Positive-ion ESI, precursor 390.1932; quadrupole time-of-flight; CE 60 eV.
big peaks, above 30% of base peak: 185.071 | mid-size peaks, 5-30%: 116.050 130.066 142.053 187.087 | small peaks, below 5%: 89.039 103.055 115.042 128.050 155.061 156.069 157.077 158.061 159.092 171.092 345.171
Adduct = [M+H]+
Neutral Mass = 389.1852
Precursor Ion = C22H24N5O2+
Fragments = 187.087 C11H11N2O+; 185.071 C11H9N2O+; 142.053 C9H6N2+; 130.066 C9H8N+; 116.050 C8H6N+
Formula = C22H23N5O2
Rdbe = 14
Smiles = Cc1cc(C(=O)Nc2ccc3c(c2)CN(CC(N)=O)CC3)nn1-c1ccccc1
Name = N-[2-(carbamoylmethyl)-1,2,3,4-tetrahydroisoquinolin-7-yl]-5-methyl-1-phenyl-1H-pyrazole-3-carboxamide
